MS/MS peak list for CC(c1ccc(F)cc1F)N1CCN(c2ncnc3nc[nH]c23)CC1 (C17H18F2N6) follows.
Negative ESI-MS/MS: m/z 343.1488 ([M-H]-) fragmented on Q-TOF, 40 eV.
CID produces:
(343.1489, 62.1); (229.1207, 100.0); (203.1049, 3.7); (201.0895, 73.4); (200.0824, 4.3); (188.0938, 4.4); (187.0738, 6.1); (186.0782, 2.6); (185.0580, 4.7); (174.0784, 6.1);
(172.0628, 2.1); (160.0632, 81.6); (159.0431, 5.4); (158.0473, 11.8); (147.0553, 39.3); (146.0473, 56.5); (134.0474, 9.7); (133.0396, 3.0); (132.0444, 13.4); (118.0284, 3.4)
